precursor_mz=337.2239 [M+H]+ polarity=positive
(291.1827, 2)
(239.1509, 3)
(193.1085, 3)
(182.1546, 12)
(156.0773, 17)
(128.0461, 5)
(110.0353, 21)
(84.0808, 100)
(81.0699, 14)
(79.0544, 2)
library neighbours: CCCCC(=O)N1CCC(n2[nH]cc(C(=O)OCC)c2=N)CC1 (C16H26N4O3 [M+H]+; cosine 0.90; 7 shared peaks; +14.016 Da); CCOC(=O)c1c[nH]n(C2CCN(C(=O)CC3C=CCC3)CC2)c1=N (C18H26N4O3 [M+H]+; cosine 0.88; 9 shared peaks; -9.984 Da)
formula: C17H28N4O3
precursor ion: C17H29N4O3+
fragments: 239.1509 C11H19N4O2+, 182.1546 C11H20NO+, 156.0773 C6H10N3O2+, 128.0461 C4H6N3O2+, 110.0353 C4H4N3O+, 84.0808 C5H10N+, 81.0699 C6H9+
rdbe: 6
smiles: CCOC(=O)c1cnn(C2CCN(C(=O)CCC(C)C)CC2)c1N
instrument: Bruker timsTOF Pro 2
collision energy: 40 eV
ccs: 183.2
